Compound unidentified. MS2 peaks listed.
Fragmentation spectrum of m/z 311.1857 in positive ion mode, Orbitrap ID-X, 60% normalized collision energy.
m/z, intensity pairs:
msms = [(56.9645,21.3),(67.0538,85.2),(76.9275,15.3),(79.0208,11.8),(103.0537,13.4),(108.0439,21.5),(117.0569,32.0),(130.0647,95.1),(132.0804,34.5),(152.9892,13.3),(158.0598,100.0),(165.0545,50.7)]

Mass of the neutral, [M+H]+ basis: 311.1857 - 1.0073 = 310.1784 Da
Neutral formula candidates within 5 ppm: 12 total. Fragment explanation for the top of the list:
C8H20F2N10O -1.7 ppm, 70%
C11H19FN10 +1.9 ppm, 53%
C18H22N4O -3.0 ppm, 77%
C10H24ClFN8 -3.9 ppm, 44%
Formula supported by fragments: C18H22N4O, -3.0 ppm, RDBE 10.
Identify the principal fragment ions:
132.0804 C9H10N+, loss of C9H13N3O
117.0569 C8H7N+, loss of C10H16N3O
108.0439 C6H6NO+, loss of C12H17N3
67.0538 C5H7+, loss of C13H16N4O
Compound: Cc1ccc(-n2cc(C(=O)NCCC3=CCCCC3)nn2)cc1; Formula: C18H22N4O
